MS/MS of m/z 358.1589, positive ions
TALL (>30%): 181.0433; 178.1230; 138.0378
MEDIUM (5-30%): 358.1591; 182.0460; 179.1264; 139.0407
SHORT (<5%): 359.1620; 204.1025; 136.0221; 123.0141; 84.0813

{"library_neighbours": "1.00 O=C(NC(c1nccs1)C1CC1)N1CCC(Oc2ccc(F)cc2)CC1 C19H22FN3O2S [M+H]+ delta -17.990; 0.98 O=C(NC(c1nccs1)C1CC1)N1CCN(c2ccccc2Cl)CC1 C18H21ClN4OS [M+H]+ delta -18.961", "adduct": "[M+H]+", "candidate_formulas": "C19H23N3O2S (+1.5 ppm), C11H19N9O5 (+2.0 ppm), C16H19N7O3 (-9.3 ppm); 68 CHNOPSFCl formulas within 10 ppm", "formula": "C19H23N3O2S", "smiles": "O=C(NC(c1nccs1)C1CC1)N1CCC(Oc2ccccc2)CC1", "name": "N-[cyclopropyl(1,3-thiazol-2-yl)methyl]-4-phenoxypiperidine-1-carboxamide", "instrument": "Bruker timsTOF Pro 2", "collision_energy": "20 eV", "ccs": "190.5"}
